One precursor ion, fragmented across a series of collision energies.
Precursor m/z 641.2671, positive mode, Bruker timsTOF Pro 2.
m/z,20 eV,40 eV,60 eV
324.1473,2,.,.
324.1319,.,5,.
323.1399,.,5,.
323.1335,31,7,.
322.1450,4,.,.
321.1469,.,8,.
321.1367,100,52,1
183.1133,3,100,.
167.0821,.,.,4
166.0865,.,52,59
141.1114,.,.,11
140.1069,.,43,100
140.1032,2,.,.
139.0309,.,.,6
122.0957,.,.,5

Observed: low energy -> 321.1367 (C17H22ClN2O2+) base peak; high energy -> 140.1069 (C8H14NO+) base peak.
1. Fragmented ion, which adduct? [2M+H]+
2. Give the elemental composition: C17H21ClN2O2
3. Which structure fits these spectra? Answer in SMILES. CC(NC(=O)N1CC2C3CCC(O3)C2C1)c1cccc(Cl)c1
